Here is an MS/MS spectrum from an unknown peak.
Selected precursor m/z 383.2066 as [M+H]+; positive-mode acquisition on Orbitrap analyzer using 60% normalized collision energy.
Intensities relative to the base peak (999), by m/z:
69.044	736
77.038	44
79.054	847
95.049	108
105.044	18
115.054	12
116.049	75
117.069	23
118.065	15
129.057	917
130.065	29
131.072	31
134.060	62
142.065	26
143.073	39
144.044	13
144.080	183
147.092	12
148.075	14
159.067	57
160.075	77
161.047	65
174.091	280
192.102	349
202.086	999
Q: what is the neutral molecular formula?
C21H26N4O3
Candidate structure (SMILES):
COCCn1ccc2c(C(=O)NC3CC(Cn4cccn4)CC3O)cccc21
